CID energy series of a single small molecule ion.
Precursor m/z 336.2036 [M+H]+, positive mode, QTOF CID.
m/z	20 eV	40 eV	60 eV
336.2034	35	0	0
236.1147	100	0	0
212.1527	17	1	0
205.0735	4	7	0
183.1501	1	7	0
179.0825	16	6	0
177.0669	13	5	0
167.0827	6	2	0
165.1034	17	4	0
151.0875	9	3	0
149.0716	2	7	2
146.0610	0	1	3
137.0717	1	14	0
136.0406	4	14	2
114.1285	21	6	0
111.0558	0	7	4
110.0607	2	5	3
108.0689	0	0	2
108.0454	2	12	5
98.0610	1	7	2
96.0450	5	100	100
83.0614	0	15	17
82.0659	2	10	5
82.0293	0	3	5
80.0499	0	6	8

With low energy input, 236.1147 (C10H14N5O2+) is the prominent product ion; with high energy input, 96.0450 (C5H6NO+) is.
Annotate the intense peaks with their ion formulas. 236.1147 C10H14N5O2+; 114.1285 C7H16N+; 96.0450 C5H6NO+; 82.0659 C5H8N+
Give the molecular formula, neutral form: C16H25N5O3
Give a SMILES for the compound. Cc1cc(Cn2nnc(C(=O)N(C)C(CO)CC(C)C)c2C)on1
